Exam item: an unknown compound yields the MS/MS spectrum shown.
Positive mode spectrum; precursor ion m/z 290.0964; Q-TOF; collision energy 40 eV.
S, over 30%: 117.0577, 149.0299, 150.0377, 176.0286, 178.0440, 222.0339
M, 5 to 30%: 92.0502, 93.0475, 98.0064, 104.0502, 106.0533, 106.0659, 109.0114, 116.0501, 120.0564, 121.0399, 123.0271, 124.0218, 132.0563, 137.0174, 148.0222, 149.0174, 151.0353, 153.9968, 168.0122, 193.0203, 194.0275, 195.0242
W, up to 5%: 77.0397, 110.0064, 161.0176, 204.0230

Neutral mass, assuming [M+H]+: 290.0964 - 1.0073 = 289.0891 Da.
Mass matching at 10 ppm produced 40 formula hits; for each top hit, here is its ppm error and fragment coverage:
C6H17ClFN7OS +1.2 ppm, 75%
C14H15N3O2S +2.2 ppm, 95%
C9H16ClN7S +5.1 ppm, 90%
C11H13F2N3O4 +5.9 ppm, 83%
Fragment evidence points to C14H15N3O2S; deviation +2.2 ppm, 9 rings plus double bonds.
Proposed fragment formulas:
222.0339 C9H8N3O2S+, loss of C5H8
178.0440 C8H8N3S+, loss of C6H8O2
176.0286 C8H6N3S+, loss of C6H10O2
153.9968 C6H4NO2S+, loss of C8H12N2
117.0577 C8H7N+, loss of C6H9N2O2S
116.0501 C8H6N+, loss of C6H10N2O2S
106.0659 C7H8N+, loss of C7H8N2O2S
104.0502 C7H6N+, loss of C7H10N2O2S
92.0502 C6H6N+, loss of C8H10N2O2S
Possible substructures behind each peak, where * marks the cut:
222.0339 *n1nccc1C=Cc1ncc(C(=O)O)s1
178.0440 *c1cnc(C=Cc2ccnn2*)s1
176.0286 *c1cnc(C=Cc2ccnn2*)s1
153.9968 *C=Cc1ncc(C(=O)O)s1
Annotated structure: 2-{2-[1-(cyclobutylmethyl)-1H-pyrazol-5-yl]ethenyl}-1,3-thiazole-5-carboxylic acid (C14H15N3O2S), O=C(O)c1cnc(C=Cc2ccnn2CC2CCC2)s1
